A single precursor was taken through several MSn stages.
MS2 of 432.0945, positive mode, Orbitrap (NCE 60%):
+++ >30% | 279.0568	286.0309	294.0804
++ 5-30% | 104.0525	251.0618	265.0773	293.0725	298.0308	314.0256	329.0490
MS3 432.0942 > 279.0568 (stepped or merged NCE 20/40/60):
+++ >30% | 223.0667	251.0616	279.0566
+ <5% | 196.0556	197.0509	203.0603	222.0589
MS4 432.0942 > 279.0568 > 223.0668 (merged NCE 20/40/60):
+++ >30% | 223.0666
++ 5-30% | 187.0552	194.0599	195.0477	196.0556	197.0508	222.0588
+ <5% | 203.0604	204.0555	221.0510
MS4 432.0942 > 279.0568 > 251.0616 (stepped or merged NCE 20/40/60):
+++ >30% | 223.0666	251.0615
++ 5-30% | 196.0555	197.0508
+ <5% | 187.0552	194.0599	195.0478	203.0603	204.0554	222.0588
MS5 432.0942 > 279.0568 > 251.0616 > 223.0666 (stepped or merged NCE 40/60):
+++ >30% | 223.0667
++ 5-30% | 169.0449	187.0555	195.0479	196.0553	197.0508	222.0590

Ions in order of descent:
C21H20ClFN3O2S+ -(C5H12ClNS)-> C16H8FN2O2+ -(C2O2)-> C14H8FN2+
C21H20ClFN3O2S+ -(C5H12ClNS)-> C16H8FN2O2+ -(CO)-> C15H8FN2O+ -(CO)-> C14H8FN2+
Which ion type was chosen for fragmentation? [M+H]+
What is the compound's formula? C21H19ClFN3O2S
Compound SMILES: COc1ccc(Nc2c(C(=O)N3CCSCC3)cnc3ccc(F)cc23)cc1Cl
